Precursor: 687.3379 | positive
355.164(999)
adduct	[2M+Na]+
formula	C18H24N2O4
rdbe	8
instrument	Bruker timsTOF Pro 2
collision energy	60 eV
ccs	254.8
